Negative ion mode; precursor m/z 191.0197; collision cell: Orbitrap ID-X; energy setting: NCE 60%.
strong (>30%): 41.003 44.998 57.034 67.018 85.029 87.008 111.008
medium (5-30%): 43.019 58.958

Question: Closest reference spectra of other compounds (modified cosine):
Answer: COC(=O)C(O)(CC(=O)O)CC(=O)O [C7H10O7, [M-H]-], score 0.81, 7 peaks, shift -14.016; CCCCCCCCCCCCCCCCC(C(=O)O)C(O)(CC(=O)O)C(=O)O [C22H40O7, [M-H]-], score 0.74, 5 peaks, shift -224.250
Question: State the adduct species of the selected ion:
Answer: [M-H]-
Question: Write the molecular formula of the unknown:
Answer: C6H8O7
Question: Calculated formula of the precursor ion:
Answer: C6H7O7-
Question: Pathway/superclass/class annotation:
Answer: Fatty acids; Fatty Acids and Conjugates; Hydroxy fatty acids
Question: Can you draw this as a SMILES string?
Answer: O=C(O)CC(O)(CC(=O)O)C(=O)O
Question: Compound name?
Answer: citric acid
